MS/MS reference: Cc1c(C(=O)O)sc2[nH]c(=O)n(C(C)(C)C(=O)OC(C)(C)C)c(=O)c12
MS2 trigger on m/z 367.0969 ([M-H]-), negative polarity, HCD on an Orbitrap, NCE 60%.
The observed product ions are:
strong (>30%): 181.0068 [C7H5N2O2S-] 224.9966 [C8H5N2O4S-]
medium (5-30%): 41.9980 [CNO-] 65.9979 136.0093 [C6H4N2S-] 138.0011 202.1339 223.0537 [C10H11N2O2S-]
weak (<5%): 57.0340 [C3H5O-] 70.9955 179.9991 [C7H4N2O2S-] 267.0440 [C11H11N2O4S-]
